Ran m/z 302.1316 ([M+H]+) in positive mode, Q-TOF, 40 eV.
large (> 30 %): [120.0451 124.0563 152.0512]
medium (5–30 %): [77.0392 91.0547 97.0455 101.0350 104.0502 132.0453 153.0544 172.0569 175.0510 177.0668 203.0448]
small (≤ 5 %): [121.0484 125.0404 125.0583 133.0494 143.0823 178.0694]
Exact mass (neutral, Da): 301.1238. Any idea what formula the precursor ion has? C13H18F2N3O3+. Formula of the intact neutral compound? C13H17F2N3O3. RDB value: 6. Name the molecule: 1-(2-{[2-(difluoromethoxy)phenyl]amino}acetyl)-3-(propan-2-yl)urea. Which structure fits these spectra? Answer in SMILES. CC(C)NC(=O)NC(=O)CNc1ccccc1OC(F)F.
